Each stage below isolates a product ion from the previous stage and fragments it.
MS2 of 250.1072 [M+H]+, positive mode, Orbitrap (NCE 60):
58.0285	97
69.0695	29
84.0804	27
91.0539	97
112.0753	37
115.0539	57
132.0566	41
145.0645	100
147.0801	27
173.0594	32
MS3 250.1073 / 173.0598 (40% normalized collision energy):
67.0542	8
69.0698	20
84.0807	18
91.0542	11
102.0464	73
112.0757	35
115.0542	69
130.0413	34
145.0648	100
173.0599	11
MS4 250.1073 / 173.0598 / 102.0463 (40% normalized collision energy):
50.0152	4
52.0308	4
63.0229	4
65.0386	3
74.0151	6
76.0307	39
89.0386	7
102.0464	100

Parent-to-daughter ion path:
C13H16NO4+, minus C2H7NO2 gives C11H9O2+, minus C3H3O2 gives C8H6+
{"formula": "C13H15NO4", "smiles": "COc1cccc(C2C(C(=O)O)CC(=O)N2C)c1"}
